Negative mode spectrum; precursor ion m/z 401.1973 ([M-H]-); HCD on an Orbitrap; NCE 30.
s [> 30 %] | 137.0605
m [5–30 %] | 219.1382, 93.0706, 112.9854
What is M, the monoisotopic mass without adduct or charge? 402.2042. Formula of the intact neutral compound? C23H30O6. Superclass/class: Fatty Acyls / Fatty acid esters. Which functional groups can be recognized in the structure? carboxylic acid; ester; aldehyde; alcohol. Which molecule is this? Ustusoic acid B. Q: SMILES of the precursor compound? CC=CC=CC=CC(=O)OC1C=C(C=O)C(O)(C(=O)O)C2(C)CCCC(C)(C)C12. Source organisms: Aspergillus ustus.
